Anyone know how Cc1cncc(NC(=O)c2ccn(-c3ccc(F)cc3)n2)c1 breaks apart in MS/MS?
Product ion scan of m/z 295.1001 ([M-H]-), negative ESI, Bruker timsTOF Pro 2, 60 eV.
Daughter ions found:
110.041, 1.00
90.035, 0.11 <C6H4N->
134.041, 0.09
114.034, 0.04
161.053, 0.02 <C9H6FN2->
CCS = 176.3
